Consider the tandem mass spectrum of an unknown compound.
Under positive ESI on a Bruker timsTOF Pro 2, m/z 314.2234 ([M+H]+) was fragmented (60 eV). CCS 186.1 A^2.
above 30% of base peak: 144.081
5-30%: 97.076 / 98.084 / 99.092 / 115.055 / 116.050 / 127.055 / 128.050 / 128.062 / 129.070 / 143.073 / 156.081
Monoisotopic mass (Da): 313.2154. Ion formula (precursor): C19H28N3O+. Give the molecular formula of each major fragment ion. 156.081 C11H10N+, 144.081 C10H10N+, 143.073 C10H9N+, 128.050 C9H6N+, 97.076 C5H9N2+. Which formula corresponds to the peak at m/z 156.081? C11H10N+. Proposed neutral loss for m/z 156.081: C8H18N2O. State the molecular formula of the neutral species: C19H27N3O. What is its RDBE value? 8. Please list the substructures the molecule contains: alcohol; tertiary amine; benzene ring; pyridine; piperazine. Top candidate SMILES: Cc1cc(CN2CCN(CC(C)(C)O)CC2)c2ccccc2n1.
